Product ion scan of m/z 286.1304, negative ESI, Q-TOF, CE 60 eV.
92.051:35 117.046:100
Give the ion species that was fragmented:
[M-H]-
Neutral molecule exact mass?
287.1382
Best-fit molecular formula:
C14H17N5O2
Which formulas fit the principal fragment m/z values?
92.051 C6H6N-
Molecular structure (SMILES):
O=C(O)C1CCCCN1Cc1nnnn1-c1ccccc1
